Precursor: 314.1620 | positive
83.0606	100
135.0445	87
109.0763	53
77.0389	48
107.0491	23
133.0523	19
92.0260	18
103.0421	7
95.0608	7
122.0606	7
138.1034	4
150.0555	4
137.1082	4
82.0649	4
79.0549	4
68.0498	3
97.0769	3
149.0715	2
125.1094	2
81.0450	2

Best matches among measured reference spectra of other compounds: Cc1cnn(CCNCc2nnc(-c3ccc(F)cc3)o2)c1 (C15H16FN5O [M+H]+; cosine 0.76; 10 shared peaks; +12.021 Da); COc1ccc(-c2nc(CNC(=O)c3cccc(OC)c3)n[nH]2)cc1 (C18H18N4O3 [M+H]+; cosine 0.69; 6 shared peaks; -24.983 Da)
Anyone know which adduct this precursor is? [M+H]+
Formulas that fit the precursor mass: C16H19N5O2 (+2.7 ppm), C12H25ClFN3O3 (-6.8 ppm), C15H23NO6 (+7.0 ppm), C13H29ClNO3P (-8.4 ppm); 27 CHNOPSFCl formulas within 10 ppm
Empirical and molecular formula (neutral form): C16H19N5O2
Major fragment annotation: 109.0763 C6H9N2+, 83.0606 C4H7N2+, 77.0389 C6H5+
Which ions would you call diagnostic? 77.0389 = phenyl
Suggested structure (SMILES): COc1ccc(-c2nnc(CNCCn3cc(C)cn3)o2)cc1
Proper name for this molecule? {[5-(4-methoxyphenyl)-1,3,4-oxadiazol-2-yl]methyl}[2-(4-methyl-1H-pyrazol-1-yl)ethyl]amine
Which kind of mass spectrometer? Bruker timsTOF Pro 2
Collision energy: 60 eV
CCS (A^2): 178.2
